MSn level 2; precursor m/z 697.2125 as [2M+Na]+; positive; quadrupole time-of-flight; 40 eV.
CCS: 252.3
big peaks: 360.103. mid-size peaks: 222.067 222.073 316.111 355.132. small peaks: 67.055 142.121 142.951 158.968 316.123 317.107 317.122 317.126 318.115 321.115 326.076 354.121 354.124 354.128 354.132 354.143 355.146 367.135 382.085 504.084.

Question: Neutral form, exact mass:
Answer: 337.1126
Question: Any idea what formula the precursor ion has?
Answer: C34H34F4N2NaO8+
Question: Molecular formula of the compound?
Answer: C17H17F2NO4
Question: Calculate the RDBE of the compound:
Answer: 9
Question: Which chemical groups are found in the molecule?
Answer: carboxylic acid; amide; benzene ring; pyrrolidine; aryl fluoride
Question: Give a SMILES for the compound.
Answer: O=C(O)C1(C(=O)N2CCC(Oc3cc(F)cc(F)c3)C2)CC=CC1
Question: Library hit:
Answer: 1-[3-(3,5-difluorophenoxy)pyrrolidine-1-carbonyl]cyclopent-3-ene-1-carboxylic acid
